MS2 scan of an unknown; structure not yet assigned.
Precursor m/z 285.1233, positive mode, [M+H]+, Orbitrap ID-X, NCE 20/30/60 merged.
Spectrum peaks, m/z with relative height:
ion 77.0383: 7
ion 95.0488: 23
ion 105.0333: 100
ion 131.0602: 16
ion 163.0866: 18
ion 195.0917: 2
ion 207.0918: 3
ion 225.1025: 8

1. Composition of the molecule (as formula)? C16H16N2O3
2. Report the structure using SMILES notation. COCC(=O)Nc1ccccc1NC(=O)c1ccccc1
